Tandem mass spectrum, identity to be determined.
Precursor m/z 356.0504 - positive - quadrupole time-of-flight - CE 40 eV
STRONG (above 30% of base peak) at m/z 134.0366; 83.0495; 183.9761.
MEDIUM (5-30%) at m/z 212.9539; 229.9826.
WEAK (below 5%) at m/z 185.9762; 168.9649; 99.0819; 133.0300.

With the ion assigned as [M+H]+, the free molecule has mass 356.0504 - 1.0073 = 355.0431.
Elemental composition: C15H18BrNO4, +3.4 ppm, RDBE 7.
Fragment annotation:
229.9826 C8H9BrNO2+, loss of C7H10O2
212.9539 C8H6BrO2+, loss of C7H13NO2
183.9761 C7H7BrN+, loss of C8H12O4
168.9649 C7H6Br+, loss of C8H13NO4
134.0366 C8H6O2+, loss of C7H13BrNO2
83.0495 C5H7O+, loss of C10H12BrNO3
Each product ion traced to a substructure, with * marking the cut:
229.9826 *NC(C(=O)O)c1ccccc1Br
212.9539 *C(C(=O)O)c1ccccc1Br
183.9761 *NC(*)c1ccccc1Br
168.9649 *C(*)c1ccccc1Br
The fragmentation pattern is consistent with CC1CC(C(=O)NC(C(=O)O)c2ccccc2Br)C(C)O1, formula C15H18BrNO4.
